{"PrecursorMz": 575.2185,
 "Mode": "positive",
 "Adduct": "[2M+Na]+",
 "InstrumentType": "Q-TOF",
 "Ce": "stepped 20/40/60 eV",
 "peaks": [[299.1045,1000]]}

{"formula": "C11H20N2O4S", "precursor_ion": "C22H40N4NaO8S2+"}
